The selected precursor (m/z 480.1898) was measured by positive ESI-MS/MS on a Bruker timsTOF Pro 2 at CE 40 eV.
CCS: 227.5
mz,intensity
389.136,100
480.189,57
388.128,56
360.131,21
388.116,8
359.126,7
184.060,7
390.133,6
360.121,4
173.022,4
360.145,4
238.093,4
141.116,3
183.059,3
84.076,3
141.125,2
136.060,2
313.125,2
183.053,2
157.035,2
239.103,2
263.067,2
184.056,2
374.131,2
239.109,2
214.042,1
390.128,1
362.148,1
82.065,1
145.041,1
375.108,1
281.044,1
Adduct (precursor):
[M+Na]+
What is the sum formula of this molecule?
C27H27N3O4
What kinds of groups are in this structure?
amide; methoxy; benzene ring; piperidine; imidazole
Write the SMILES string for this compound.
COc1cc(C(=O)N2CCC(n3c(=O)[nH]c4ccccc43)CC2)ccc1OCc1ccccc1
